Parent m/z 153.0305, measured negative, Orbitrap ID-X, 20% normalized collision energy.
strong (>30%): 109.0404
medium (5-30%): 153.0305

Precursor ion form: [M-H]-. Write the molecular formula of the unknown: C6H6N2O3. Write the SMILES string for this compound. O=c1cc(C)[nH]nc1C(=O)O.
